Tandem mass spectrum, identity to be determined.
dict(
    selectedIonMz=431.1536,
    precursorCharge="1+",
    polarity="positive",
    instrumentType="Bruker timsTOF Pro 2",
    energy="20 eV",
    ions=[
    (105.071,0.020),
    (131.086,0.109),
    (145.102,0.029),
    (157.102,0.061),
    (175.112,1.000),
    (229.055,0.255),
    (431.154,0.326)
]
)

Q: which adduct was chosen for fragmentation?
[M+H]+
Proposed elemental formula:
C23H24ClFN2O3
Can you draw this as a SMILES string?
Cc1ccccc1C1(C(=O)NC2CCN(c3ccc(Cl)c(F)c3)C2=O)CCOCC1
